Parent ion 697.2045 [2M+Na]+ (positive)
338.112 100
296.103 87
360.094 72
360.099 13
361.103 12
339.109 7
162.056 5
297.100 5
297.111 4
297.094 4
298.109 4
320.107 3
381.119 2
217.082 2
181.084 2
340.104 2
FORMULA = C18H15N3O4
FRAGMENTS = 296.103 C16H14N3O3+, 162.056 C9H8NO2+
SMILES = CC(=O)Nc1cccc(C(=O)Nc2ccc3c(c2)C(=O)N(C)C3=O)c1
INSTRUMENT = Bruker timsTOF Pro 2
COLLISION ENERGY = 40 eV
CCS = 256.7
